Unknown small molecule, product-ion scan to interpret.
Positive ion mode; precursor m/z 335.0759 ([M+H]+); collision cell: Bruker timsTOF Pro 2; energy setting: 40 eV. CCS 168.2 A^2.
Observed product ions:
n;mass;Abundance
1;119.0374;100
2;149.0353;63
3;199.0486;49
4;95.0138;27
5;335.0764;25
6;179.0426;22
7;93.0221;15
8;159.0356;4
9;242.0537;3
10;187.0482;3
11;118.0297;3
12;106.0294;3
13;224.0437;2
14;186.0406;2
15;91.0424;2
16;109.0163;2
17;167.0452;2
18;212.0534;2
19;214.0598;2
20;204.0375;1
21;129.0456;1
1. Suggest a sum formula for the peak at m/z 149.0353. C7H5N2O2+
2. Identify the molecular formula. C15H9F3N4O2
3. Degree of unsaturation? 12
4. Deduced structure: FC(F)(F)c1nc2ccccc2n1Cc1noc(-c2ccoc2)n1
